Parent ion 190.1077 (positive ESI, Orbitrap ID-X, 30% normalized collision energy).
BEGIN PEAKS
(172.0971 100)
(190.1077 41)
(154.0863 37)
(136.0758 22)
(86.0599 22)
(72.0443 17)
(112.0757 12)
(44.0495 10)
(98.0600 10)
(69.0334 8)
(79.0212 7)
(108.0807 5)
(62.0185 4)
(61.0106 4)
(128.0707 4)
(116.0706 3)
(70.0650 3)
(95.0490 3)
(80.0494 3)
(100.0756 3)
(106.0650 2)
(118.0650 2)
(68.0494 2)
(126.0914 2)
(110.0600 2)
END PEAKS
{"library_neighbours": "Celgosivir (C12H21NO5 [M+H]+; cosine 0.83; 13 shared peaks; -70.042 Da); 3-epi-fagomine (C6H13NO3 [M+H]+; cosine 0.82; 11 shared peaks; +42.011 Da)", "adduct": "[M+H]+", "candidate_formulas": "C8H15NO4 (+1.7 ppm)", "formula": "C8H15NO4", "rdbe": "2", "class": "Organoheterocyclic compounds > Indolizidines", "np_class": "Alkaloids; Lysine alkaloids", "smiles": "N12CCC(O)C1C(O)C(O)C(O)C2", "name": "castanospermine"}
